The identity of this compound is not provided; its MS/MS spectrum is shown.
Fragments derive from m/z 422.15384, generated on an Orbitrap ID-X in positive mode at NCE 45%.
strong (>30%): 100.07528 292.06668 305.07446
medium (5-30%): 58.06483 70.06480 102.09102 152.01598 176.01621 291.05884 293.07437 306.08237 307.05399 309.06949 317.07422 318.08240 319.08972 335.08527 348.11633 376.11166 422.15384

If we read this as [M+H]+, the neutral should be 422.15384 - 1.0073 = 421.1466 Da.
Mass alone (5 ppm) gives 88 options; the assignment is C23H23N3O3S, error +1.3 ppm, RDBE 14.
Explaining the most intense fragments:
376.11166 C21H18N3O2S+, loss of C2H6O
348.11633 C20H18N3OS+, loss of C3H6O2
317.07422 C19H13N2OS+, loss of C4H11NO2
309.06949 C17H13N2O2S+, loss of C6H11NO
305.07446 C18H13N2OS+, loss of C5H11NO2
292.06668 C17H12N2OS+, loss of C6H12NO2
100.07528 C5H10NO+, loss of C18H14N2O2S; methylene-morpholinium
Observed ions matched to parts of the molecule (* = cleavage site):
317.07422 *CCCc1ccc2oc(-c3cc4sccc4cn3)cc(=N*)c2c1
309.06949 *Cc1ccc2oc(-c3cc4sccc4cn3)cc(=NO)c2c1
305.07446 *CCc1ccc2oc(-c3cc4sccc4cn3)cc(=N*)c2c1
292.06668 *Cc1ccc2oc(-c3cc4sccc4cn3)cc(=N*)c2c1
Identified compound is Foliglurax; C23H23N3O3S; ON=c1cc(-c2cc3sccc3cn2)oc2ccc(CCCN3CCOCC3)cc12
